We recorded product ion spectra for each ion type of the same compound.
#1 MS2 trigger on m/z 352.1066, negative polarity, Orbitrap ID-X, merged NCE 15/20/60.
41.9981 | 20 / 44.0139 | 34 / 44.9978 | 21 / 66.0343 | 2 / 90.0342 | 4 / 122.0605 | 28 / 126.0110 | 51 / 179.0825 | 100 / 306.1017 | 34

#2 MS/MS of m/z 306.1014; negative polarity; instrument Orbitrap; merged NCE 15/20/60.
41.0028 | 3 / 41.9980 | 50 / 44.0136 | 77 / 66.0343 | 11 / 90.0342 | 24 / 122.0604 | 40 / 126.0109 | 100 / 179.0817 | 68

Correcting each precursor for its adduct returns 307.1084 from 352.1066 as [M+HCOO]-; 307.1087 from 306.1014 as [M-H]-.
1. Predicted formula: C15H18ClN3O2
2. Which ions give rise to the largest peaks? from the [M+HCOO]- precursor, 306.1017 C15H17ClN3O2-; 179.0825 C9H11N2O2-; 126.0110 C6H5ClN-; 122.0605 C7H8NO-; 44.0139 CH2NO-
3. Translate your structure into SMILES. Cn1cccc1C(O)CCNC(=O)Nc1ccccc1Cl
